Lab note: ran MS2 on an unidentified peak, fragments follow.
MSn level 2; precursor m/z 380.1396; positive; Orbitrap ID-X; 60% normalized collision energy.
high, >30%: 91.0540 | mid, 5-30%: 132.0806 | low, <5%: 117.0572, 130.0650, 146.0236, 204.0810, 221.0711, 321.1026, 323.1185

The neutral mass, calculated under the [M+H]+ assumption, is 380.1396 - 1.0073 = 379.1323 Da.
Mass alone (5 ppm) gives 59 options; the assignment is C24H17N3O2, error +0.7 ppm, RDBE 18.
Consistent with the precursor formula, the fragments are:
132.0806 C9H10N+, loss of C15H8N2O2
91.0540 C7H7+, loss of C17H11N3O2; benzyl/tropylium
Explained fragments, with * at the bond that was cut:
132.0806 *C(=Cc1ccccc1)N(*)C
So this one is Benzomalvin B, C24H17N3O2, with SMILES CN1C(=O)c2ccccc2-n2c(nc3ccccc3c2=O)C1=Cc1ccccc1.
Assign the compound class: Organoheterocyclic compounds / Pyrimidodiazepines
